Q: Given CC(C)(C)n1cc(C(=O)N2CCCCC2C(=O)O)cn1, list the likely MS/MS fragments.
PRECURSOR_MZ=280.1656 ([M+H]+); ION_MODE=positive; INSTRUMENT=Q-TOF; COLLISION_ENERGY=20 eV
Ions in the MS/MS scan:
Small peaks:
84.0809 [C5H10N+], 234.1612 [C13H20N3O+]
Mid-size peaks:
224.1035 [C10H14N3O3+], 280.1661 [C14H22N3O3+]
Big peaks:
95.0242 [C4H3N2O+], 151.0870 [C8H11N2O+]
